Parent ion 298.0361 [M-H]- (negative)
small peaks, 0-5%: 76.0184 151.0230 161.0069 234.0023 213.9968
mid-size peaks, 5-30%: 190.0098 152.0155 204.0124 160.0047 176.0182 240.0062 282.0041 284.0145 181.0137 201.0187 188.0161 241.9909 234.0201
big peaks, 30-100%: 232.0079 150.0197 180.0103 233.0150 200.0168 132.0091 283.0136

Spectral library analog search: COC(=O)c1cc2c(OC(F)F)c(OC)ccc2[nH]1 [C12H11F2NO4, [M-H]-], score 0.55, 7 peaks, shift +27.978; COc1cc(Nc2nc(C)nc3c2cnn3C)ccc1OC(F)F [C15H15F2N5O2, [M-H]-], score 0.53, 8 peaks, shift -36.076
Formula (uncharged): C13H11F2NO3S
What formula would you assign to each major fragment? 283.0136 C12H7F2NO3S-, 233.0150 C11H7NO3S-, 232.0079 C11H6NO3S-, 200.0168 C8H4F2NO3-, 180.0103 C8H3FNO3-
SMILES: COc1ccc(NC(=O)c2ccsc2)cc1OC(F)F
MS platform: Bruker timsTOF Pro 2
Which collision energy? 40 eV
CCS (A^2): 164.7
